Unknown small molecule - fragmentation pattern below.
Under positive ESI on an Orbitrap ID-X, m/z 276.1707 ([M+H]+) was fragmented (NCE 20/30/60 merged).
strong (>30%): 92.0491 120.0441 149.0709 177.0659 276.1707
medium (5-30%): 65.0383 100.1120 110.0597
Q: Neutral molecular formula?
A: C15H21N3O2
Q: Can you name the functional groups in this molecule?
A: amide; pyridine
Q: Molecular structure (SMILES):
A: Cc1ncccc1C(=O)NCC(=O)NC1CCCCC1
